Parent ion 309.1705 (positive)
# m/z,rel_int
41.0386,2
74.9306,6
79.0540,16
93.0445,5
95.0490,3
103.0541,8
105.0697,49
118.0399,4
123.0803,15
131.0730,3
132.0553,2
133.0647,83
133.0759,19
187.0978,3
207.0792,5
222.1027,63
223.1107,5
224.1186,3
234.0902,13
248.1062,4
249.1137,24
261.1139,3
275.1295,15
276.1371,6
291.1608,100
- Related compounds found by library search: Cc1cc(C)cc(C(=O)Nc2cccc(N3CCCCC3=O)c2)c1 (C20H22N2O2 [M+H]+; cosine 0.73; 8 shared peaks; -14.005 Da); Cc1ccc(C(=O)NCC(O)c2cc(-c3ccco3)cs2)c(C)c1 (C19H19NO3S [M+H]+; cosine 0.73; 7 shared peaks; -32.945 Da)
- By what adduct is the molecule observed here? [M+H]+
- Which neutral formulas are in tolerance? C10H24N6O3S (+0.5 ppm), C18H20N4O (-1.6 ppm), C13H20F4N4 (+2.6 ppm), C17H24O5 (+2.8 ppm); 12 CHNOPSFCl formulas within 5 ppm
- Which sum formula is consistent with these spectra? C18H20N4O
- The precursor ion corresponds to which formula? C18H21N4O+
- Losses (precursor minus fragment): H2O (water) to 291.1608
- Identify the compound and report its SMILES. Cc1ccc(C(=O)Nc2cccn3nc(C(C)C)nc23)cc1C
- Known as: 3,4-DIMETHYL-N-[2-(PROPAN-2-YL)-[1,2,4]TRIAZOLO[1,5-A]PYRIDIN-8-YL]BENZAMIDE
- Instrument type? Orbitrap ID-X
- Energy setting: 60% (normalized)
